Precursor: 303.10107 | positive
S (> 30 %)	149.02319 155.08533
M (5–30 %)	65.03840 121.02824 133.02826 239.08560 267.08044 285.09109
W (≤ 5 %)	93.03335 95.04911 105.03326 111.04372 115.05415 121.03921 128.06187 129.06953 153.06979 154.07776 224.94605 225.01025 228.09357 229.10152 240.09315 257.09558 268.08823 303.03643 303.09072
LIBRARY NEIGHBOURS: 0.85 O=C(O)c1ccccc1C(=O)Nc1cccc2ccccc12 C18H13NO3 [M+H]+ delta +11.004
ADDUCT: [M+H]+
FORMULA: C20H14O3
FRAGMENTS: 285.09109 C20H13O2+; 267.08044 C20H11O+; 239.08560 C19H11+; 155.08533 C12H11+; 153.06979 C12H9+; 149.02319 C8H5O3+; 133.02826 C8H5O2+; 121.02824 C7H5O2+
SMILES: O=C(O)c1ccccc1C(=O)c1ccc2c3c(cccc13)CC2
INSTRUMENT: Orbitrap ID-X
COLLISION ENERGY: stepped or merged NCE 15/20/60
